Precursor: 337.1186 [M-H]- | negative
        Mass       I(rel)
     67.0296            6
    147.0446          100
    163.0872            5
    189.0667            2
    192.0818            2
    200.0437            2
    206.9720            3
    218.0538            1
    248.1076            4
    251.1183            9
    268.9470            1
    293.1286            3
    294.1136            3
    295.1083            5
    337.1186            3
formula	C19H18N2O4
precursor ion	C19H17N2O4-
neutral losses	CO2 (carbon dioxide) to 293.1286
groups	lactone; amide; benzene ring
smiles	c1cc(NC(=O)CC)ccc1NC(=O)CC1OC(=O)c2ccccc21
instrument	Orbitrap ID-X
collision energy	30% (normalized)
